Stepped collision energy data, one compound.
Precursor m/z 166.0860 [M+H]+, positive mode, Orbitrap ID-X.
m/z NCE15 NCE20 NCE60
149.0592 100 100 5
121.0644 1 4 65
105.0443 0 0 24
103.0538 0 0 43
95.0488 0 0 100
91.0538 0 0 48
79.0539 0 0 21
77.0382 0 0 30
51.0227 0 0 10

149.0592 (C9H9O2+) is most intense at low collision energy but is overtaken by 95.0488 (C6H7O+) at high collision energy.
- So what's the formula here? C9H11NO2
- Identify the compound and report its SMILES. Cc1ccc(C(=O)O)cc1CN
